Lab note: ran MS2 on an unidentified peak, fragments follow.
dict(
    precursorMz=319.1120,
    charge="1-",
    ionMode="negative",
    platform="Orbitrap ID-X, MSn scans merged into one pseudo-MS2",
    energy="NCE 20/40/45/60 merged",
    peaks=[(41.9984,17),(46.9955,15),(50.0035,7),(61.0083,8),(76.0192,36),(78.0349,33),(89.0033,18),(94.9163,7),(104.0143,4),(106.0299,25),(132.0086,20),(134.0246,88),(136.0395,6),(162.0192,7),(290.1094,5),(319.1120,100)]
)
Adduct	[M-H]-
Formula	C16H20N2O3S
Smiles	CSC1CC2CCC(C1)N2C(=O)Nc1ccc2c(c1)OCO2
